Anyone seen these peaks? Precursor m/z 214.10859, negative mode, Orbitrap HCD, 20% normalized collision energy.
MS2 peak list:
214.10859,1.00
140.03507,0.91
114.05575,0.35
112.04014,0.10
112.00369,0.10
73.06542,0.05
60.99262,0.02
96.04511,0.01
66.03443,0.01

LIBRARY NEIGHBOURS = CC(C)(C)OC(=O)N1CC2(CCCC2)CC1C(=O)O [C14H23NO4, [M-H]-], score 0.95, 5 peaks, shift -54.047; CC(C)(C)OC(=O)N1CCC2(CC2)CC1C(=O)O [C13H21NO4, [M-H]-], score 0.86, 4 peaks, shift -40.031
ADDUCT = [M-H]-
NEUTRAL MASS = 215.1158
CANDIDATE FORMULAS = C10H17NO4 (+0.5 ppm)
FORMULA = C10H17NO4
GROUPS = carboxylic acid, carbamate, pyrrolidine
SMILES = CC(C)(C)OC(=O)N1CCCC1C(=O)O
NAME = N-Boc-D-proline
